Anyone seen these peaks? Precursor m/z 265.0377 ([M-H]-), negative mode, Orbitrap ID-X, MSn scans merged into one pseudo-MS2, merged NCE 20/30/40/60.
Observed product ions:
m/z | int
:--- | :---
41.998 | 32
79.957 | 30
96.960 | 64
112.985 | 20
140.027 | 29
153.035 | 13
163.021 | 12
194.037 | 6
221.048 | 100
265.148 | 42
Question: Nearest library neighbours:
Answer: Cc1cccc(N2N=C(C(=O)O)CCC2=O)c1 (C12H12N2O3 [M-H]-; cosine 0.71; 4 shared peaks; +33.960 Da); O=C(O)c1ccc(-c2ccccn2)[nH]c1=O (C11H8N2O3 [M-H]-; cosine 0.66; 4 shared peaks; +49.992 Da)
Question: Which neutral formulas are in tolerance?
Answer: C6H12F2O9 (+0.1 ppm), C10H7FN4O4 (-0.6 ppm), C6H12ClN6O2P (+0.7 ppm), C7H11ClF4N2O2 (+1.7 ppm), C12H11ClN2O3 (-3.2 ppm); 20 CHNOPSFCl formulas within 5 ppm
Question: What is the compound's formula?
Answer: C12H11ClN2O3
Question: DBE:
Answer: 8
Question: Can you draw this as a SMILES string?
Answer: Cc1ccc(N2N=C(C(=O)O)CCC2=O)cc1Cl
